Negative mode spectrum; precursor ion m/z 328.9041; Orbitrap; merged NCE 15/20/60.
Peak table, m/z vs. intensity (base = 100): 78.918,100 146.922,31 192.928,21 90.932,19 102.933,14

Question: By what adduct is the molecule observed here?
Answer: [M-H]-
Question: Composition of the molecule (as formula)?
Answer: C12H8BrClO2S
Question: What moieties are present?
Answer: carboxylic acid; thioether; benzene ring; aryl chloride; aryl bromide
Question: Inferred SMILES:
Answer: C(Sc1ccc(Br)c2cccc(Cl)c12)C(=O)O
